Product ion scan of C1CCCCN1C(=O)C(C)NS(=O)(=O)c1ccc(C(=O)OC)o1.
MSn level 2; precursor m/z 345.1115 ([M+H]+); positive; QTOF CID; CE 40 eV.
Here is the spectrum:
- s over 30%: 84.081 / 86.097 / 113.024 / 188.986
- m 5 to 30%: 114.092 / 148.043 / 191.086 / 219.080
CCS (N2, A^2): 172.2
